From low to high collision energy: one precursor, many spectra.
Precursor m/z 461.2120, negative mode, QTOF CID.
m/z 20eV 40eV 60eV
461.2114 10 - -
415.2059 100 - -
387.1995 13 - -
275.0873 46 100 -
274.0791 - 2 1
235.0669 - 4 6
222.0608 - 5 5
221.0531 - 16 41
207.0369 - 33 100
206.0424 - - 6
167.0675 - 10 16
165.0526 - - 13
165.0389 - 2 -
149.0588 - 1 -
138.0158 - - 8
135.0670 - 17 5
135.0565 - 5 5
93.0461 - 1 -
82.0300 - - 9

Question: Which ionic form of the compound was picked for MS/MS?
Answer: [M+HCOO]-
Question: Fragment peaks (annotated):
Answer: 415.2059 C21H25F2N6O-, 167.0675 C10H9F2-, 135.0670 C6H7N4-
Question: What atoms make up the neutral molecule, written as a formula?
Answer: C21H26F2N6O
Question: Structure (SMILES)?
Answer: CC(C)(C(NC(=O)c1cn(CCCC#N)nn1)c1ccc(F)c(F)c1)N1CCCC1
